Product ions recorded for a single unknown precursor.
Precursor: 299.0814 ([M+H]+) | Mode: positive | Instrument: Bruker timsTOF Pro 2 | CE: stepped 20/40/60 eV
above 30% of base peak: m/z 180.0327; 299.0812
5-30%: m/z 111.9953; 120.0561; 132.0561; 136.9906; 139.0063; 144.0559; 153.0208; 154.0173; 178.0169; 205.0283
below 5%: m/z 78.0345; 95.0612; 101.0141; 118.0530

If [M+H]+ is correct, the neutral compound is 299.0814 - 1.0073 = 298.0741 Da.
54 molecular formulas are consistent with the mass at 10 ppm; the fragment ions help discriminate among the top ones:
C10H12FN6O2P -0.7 ppm, 100%
C11H12ClFN6O -1.3 ppm, 100%
C14H11ClN6 +2.5 ppm, 100%
Fragment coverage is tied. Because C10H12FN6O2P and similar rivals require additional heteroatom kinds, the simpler C14H11ClN6 is chosen (+2.5 ppm; RDBE 12).
Product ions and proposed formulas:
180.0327 C8H7ClN3+, loss of C6H5N3
154.0173 C6H5ClN3+, loss of C8H7N3
136.9906 C6H2ClN2+, loss of C8H10N4
132.0561 C7H6N3+, loss of C7H6ClN3
120.0561 C6H6N3+, loss of C8H6ClN3
Fragment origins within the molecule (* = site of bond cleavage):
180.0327 *CN(C)c1ccc(Cl)c(C#N)n1
154.0173 *N(*)c1ccc(Cl)c(C#N)n1
136.9906 *c1ccc(Cl)c(C#N)n1
132.0561 *Cc1nnc2ccccn12
Record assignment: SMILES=CN(Cc1nnc2ccccn12)c1ccc(Cl)c(C#N)n1; formula=C14H11ClN6
